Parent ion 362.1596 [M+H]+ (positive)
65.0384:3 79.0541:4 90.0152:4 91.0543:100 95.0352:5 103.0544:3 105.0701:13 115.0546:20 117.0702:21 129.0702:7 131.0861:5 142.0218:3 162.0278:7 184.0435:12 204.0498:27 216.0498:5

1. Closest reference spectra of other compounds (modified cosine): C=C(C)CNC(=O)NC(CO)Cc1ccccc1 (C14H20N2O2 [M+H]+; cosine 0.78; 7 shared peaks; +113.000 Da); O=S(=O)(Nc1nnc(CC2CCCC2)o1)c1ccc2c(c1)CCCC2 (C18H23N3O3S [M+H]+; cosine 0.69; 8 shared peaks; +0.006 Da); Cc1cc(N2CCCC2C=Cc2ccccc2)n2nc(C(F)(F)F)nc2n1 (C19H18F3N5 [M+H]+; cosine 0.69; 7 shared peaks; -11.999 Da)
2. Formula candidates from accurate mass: C18H18F3N5 (+2.5 ppm), C14H26F3NO4S (-3.2 ppm), C17H20FN5O3 (-7.5 ppm), C18H23F4NS (+9.9 ppm); 69 CHNOPSFCl formulas within 10 ppm
3. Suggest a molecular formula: C18H18F3N5
4. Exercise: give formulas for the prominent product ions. 216.0498 C7H5F3N5+, 204.0498 C6H5F3N5+, 184.0435 C6H4F2N5+, 129.0702 C10H9+, 117.0702 C9H9+, 115.0546 C9H7+, 105.0701 C8H9+, 91.0543 C7H7+
5. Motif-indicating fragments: 91.0543 = benzyl/tropylium
6. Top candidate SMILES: CC1(Cc2ccccc2)CCCN1c1cc(C(F)(F)F)nc2ncnn12
7. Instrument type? Bruker timsTOF Pro 2
8. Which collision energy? 60 eV
9. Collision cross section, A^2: 175.1
